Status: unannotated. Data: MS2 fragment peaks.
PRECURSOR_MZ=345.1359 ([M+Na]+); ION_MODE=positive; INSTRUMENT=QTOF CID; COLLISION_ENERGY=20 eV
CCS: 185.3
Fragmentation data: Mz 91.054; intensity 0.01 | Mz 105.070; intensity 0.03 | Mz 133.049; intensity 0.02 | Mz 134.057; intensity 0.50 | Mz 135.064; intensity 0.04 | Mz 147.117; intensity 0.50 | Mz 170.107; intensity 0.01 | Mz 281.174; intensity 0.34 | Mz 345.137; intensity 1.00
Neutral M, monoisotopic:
322.1463
Which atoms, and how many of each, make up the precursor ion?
C15H22N4NaO2S+
Main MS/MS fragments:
147.117 C11H15+; 135.064 C4H8N4Na+; 105.070 C8H9+
Which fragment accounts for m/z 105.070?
C8H9+
Which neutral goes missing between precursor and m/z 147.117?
C4H7N4NaO2S
Identify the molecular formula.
C15H22N4O2S
IHD?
7
Please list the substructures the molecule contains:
sulfone; benzene ring
Best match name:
1-methyl-5-(1-{[4-(2-methylpropyl)phenyl]methanesulfonyl}ethyl)-1H-1,2,3,4-tetrazole
Any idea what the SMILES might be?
CC(C)Cc1ccc(CS(=O)(=O)C(C)c2nnnn2C)cc1
